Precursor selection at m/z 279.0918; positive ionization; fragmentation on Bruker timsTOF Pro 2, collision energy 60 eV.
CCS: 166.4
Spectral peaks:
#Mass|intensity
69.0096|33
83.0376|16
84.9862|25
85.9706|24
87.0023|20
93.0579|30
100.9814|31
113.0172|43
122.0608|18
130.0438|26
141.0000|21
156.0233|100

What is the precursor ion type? [M+H]+. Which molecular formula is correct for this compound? C12H14N4O2S. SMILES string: C(c1nc(C(=O)Nc2nnc(CC)s2)co1)C1CC1. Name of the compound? 2-(cyclopropylmethyl)-N-(5-ethyl-1,3,4-thiadiazol-2-yl)-1,3-oxazole-4-carboxamide.
